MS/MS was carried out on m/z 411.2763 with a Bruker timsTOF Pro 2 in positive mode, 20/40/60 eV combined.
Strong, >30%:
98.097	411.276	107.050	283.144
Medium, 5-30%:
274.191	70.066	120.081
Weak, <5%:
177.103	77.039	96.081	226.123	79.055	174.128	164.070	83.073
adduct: [M+H]+
neutral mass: 410.2682
formula: C24H34N4O2
groups: phenol, tertiary amine, urea, benzene ring, piperidine
smiles: CN1CCC(N(C)CC(NC(=O)N(C)Cc2cccc(O)c2)c2ccccc2)CC1
name: 3-[(3-hydroxyphenyl)methyl]-3-methyl-1-{2-[methyl(1-methylpiperidin-4-yl)amino]-1-phenylethyl}urea
